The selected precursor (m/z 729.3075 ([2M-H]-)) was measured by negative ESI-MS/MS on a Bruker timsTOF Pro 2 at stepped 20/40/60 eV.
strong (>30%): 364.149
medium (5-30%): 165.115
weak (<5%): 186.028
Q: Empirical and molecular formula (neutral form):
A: C16H18F3N7
Q: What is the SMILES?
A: C1(c2nc(N(C)C)n[nH]2)CCN(c2ccc(C(F)(F)F)c(C#N)n2)CC1
